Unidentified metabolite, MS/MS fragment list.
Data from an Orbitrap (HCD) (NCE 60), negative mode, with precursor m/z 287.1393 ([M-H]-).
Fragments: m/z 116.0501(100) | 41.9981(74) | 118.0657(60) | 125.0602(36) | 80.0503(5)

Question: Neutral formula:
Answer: C16H20N2O3
Question: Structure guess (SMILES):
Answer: O=C(NC1(C(=O)O)CCCCC1)N1CCc2ccccc21
